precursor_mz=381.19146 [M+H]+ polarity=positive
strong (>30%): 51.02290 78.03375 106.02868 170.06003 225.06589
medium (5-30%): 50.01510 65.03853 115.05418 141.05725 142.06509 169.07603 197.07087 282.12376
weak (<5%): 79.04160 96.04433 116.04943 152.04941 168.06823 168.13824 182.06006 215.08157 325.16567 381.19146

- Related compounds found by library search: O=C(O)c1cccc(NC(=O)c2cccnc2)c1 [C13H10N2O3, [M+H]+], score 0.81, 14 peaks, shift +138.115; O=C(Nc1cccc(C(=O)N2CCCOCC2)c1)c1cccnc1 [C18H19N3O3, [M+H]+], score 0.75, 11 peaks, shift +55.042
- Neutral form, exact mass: 380.1848
- Possible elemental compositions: C9H24F4N10S (-0.1 ppm), C21H24N4O3 (-1.7 ppm), C14H24N10OS (-3.5 ppm), C18H25FN4O4 (-4.7 ppm); 35 CHNOPSFCl formulas within 5 ppm
- Assigned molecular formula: C21H24N4O3
- Structure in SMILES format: CCC(=O)N1CCCN(C(=O)c2cccc(NC(=O)c3cccnc3)c2)CC1
- Instrument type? Orbitrap ID-X, MSn scans merged into one pseudo-MS2
- Which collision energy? stepped or merged NCE 20/30/40/60
